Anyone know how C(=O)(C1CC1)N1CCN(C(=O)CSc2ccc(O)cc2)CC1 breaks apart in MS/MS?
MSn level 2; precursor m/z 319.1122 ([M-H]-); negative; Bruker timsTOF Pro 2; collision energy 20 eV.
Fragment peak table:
**S, over 30%** 123.9980; 252.1061
**M, 5 to 30%** 207.1125
**W, up to 5%** 87.0134
